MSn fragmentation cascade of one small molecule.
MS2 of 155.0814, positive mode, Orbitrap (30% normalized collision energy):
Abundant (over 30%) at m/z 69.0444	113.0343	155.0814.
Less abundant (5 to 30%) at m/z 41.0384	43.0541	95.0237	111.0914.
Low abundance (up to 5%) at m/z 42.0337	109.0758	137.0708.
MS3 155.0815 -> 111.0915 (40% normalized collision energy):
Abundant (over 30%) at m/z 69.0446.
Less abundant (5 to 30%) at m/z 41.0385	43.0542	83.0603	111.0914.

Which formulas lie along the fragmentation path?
C7H11N2O2+ -(CO2)-> C6H11N2+
adduct	[M+H]+
formula	C7H10N2O2
name	3-Isopropylpyrazole-4-carboxylic acid
smiles	CC(C)c1[nH]ncc1C(=O)O
